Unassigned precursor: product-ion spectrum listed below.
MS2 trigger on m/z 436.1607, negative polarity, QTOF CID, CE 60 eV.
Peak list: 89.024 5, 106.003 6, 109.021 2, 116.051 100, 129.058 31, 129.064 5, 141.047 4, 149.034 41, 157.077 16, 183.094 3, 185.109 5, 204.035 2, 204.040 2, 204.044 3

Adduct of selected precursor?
[M+HCOO]-
Which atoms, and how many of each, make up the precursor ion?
C20H21F3N5O3-
Which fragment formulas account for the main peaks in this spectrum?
157.077 C10H9N2-; 149.034 C5H4F3N2-; 116.051 C8H6N-
Can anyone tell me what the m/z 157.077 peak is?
C10H9N2-
Formula:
C19H20F3N5O
Unsaturation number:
11
Which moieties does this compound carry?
urea; benzene ring; indole; pyrazole; trifluoromethyl
Q: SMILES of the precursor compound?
Cn1cc(CNC(=O)N2CCCn3c(cc4ccccc43)C2)c(C(F)(F)F)n1
